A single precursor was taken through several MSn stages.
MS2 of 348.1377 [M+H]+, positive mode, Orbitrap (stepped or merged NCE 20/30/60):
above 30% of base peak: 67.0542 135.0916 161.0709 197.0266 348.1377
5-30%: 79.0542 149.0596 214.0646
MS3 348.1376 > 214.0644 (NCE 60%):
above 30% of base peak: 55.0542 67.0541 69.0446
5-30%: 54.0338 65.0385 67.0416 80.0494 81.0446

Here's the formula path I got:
C17H22N3O3S+ -(C9H10O)-> C8H12N3O2S+
{"formula": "C17H21N3O3S", "smiles": "CC1Cc2cc(S(=O)(=O)NC3CC(Cn4cccn4)C3)ccc2O1"}
